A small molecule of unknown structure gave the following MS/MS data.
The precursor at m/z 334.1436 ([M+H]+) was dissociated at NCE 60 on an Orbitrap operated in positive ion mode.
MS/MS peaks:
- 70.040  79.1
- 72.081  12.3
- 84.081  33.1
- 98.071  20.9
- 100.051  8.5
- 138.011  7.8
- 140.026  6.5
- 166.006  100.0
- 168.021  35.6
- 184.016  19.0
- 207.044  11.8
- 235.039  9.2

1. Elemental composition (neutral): C16H20ClN5O
2. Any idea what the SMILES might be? CCn1ncnc1CNc1ccc(Cl)cc1C(=O)N1CCCC1
